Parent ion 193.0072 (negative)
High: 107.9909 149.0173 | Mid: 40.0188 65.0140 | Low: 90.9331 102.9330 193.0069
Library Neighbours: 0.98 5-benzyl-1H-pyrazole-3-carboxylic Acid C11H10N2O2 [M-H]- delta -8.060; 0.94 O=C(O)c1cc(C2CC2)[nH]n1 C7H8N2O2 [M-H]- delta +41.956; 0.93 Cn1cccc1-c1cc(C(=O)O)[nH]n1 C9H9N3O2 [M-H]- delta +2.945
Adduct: [M-H]-
Neutral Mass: 194.0150
Formula: C8H6N2O2S
Smiles: O=C(O)c1cc(-c2cccs2)[nH]n1
Instrument: Orbitrap ID-X
Collision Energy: 20% (normalized)
